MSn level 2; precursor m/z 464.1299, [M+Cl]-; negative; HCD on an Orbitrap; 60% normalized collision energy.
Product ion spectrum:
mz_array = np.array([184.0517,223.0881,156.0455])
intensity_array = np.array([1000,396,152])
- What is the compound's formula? C24H20FN5O2
- Calculated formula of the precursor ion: C24H20ClFN5O2-
- Tentative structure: CC(NC(=O)c1cn[nH]c1-c1ccccc1F)c1ccc(NC(=O)c2ccncc2)cc1
